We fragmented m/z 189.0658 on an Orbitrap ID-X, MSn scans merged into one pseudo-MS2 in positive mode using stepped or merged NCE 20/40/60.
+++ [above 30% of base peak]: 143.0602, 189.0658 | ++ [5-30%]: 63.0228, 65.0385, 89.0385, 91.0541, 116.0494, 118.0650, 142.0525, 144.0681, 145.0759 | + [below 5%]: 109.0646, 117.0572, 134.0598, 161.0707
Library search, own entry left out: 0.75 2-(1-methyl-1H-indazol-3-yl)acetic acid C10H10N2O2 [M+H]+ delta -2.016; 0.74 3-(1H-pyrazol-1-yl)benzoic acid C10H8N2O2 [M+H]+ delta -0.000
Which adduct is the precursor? [M+H]+
Mass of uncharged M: 188.0586
From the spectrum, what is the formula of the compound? C10H8N2O2
Annotate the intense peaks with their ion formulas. 145.0759 C9H9N2+, 144.0681 C9H8N2+, 143.0602 C9H7N2+
How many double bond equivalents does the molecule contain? 8
Structure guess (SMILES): Cc1cc2nccnc2cc1C(=O)O
